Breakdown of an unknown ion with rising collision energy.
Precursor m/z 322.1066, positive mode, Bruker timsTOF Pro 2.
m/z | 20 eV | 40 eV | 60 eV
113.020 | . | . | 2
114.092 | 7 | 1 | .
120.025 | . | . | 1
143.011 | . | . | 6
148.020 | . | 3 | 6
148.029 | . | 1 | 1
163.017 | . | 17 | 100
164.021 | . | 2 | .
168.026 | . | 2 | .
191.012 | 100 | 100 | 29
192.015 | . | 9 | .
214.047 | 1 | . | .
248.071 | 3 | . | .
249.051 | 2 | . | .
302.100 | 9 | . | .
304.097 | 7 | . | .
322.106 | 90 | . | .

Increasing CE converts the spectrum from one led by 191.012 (C8H3F4O+) to one led by 163.017 (C7H3F4+).
Adduct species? [M+H]+
Chemical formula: C14H15F4NO3
Structure, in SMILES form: CC1COC(CO)CN1C(=O)c1ccc(F)cc1C(F)(F)F
